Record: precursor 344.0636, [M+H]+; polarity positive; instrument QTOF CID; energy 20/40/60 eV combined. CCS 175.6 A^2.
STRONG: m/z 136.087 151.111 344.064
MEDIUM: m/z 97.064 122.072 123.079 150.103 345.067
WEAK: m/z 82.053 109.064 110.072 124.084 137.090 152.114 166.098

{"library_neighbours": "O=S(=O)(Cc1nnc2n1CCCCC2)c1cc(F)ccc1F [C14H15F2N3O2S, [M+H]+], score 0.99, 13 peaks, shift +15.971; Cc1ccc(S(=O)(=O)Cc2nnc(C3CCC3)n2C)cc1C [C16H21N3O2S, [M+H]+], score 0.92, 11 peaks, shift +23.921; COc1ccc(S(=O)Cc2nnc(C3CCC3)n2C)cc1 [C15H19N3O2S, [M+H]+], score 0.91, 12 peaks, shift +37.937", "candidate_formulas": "C9H18ClF4N3S2 (-1.0 ppm), C14H15ClFN3O2S (+1.7 ppm), C9H10ClF4N7O (-2.4 ppm), C15H10FN5O2S (+7.0 ppm), C13H12F2N3O4P (+8.7 ppm); 102 CHNOPSFCl formulas within 10 ppm", "formula": "C14H15ClFN3O2S", "fragments": "150.103 C8H12N3+, 136.087 C7H10N3+", "smiles": "O=S(=O)(Cc1nnc2n1CCCCC2)c1ccc(F)c(Cl)c1"}
